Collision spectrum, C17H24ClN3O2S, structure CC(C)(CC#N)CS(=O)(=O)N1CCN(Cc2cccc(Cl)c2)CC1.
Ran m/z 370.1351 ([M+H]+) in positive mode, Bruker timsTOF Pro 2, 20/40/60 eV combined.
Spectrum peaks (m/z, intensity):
m/z (Th)	Rel. Int.
89.0398	0.043
99.0006	0.026
125.0165	0.770
154.0431	0.025
168.0587	0.316
209.0852	0.034
210.0927	0.059
370.1362	1.000
